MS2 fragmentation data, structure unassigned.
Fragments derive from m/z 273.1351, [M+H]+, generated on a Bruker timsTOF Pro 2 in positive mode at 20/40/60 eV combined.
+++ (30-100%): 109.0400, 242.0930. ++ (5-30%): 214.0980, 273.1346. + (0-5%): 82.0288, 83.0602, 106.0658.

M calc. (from [M+H]+): 273.1351 - 1.0073 = 272.1278 Da
20 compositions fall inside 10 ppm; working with C14H16N4O2 (+1.8 ppm; RDBE 9).
So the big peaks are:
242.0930 C13H12N3O2+, loss of methylamine (CH5N)
214.0980 C12H12N3O+, loss of C2H5NO
109.0400 C5H5N2O+, loss of C9H12N2O
This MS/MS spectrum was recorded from n1(C)cc(C(=O)Nc2ccc(CC(=O)NC)cc2)cn1, which has the formula C14H16N4O2.
